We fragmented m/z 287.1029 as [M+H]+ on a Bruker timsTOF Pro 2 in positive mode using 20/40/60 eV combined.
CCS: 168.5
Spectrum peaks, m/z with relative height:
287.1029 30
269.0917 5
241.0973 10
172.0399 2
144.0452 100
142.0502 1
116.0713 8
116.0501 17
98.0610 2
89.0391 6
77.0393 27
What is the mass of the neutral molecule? 286.0954. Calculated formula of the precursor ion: C15H15N2O4+. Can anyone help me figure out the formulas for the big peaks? 269.0917 C15H13N2O3+; 241.0973 C14H13N2O2+; 144.0452 C9H6NO+; 116.0713 C5H10NO2+; 116.0501 C8H6N+; 77.0393 C6H5+. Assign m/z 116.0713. C5H10NO2+. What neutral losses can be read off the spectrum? H2O (water) to 269.0917, CH2O2 (formic acid (or H2O + CO)) to 241.0973. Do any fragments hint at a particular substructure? 77.0393 = phenyl. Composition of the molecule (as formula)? C15H14N2O4. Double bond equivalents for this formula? 10. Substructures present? carboxylic acid; amide; benzene ring; pyrrolidine. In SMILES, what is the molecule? C1CN(C(=O)c2cc(-c3ccccc3)no2)CC1C(=O)O. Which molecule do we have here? 1-(3-phenyl-1,2-oxazole-5-carbonyl)pyrrolidine-3-carboxylic acid.
